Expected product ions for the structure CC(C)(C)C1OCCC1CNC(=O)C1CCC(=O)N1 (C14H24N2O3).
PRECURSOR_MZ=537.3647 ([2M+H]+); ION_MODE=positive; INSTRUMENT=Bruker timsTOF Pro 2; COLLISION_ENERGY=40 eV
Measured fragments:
83.0856 | 0.04 "C6H11+" / 84.0443 | 0.28 "C4H6NO+" / 97.1015 | 0.10 "C7H13+" / 113.0716 | 0.13 "C5H9N2O+" / 123.1164 | 0.23 "C9H15+" / 129.0662 | 0.88 "C5H9N2O2+" / 140.1439 | 0.10 "C9H18N+" / 141.0659 | 1.00 "C6H9N2O2+" / 141.1281 | 0.09 "C9H17O+" / 269.1867 | 0.93 "C14H25N2O3+"
CCS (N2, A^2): 226.8
